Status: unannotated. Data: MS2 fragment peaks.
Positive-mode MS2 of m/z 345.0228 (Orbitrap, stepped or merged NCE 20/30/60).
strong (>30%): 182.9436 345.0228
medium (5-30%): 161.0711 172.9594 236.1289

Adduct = [M+H]+
Precursor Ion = C16H14BrN2O2+
Fragments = 182.9436 C7H4BrO+, 161.0711 C9H9N2O+
Formula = C16H13BrN2O2
Rdbe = 11
Groups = amide, lactam, benzene ring, aryl bromide
Smiles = CN1C(=O)Cc2cc(NC(=O)c3cccc(Br)c3)ccc21
